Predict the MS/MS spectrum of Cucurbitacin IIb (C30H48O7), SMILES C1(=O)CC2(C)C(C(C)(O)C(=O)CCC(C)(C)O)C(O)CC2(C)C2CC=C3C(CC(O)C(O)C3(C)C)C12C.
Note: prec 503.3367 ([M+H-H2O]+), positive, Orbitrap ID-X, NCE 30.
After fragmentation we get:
113.0959 [100%] (C7H13O+); 335.2218 [33%] (C20H31O4+); 167.1066 [21%] (C10H15O2+); 141.0909 [17%] (C8H13O2+); 123.0803 [15%] (C8H11O+)
95.0854 [12%] (C7H11+); 467.3152 [12%] (C30H43O4+); 449.3048 [10%] (C30H41O3+); 149.0960 [10%] (C10H13O+); 185.1172 [10%] (C10H17O3+)
151.1116 [10%] (C10H15O+); 243.1746 [10%] (C17H23O+); 485.3257 [9%] (C30H45O5+); 317.2114 [8%] (C20H29O3+); 163.1117 [7%] (C11H15O+)
177.1275 [7%] (C12H17O+)
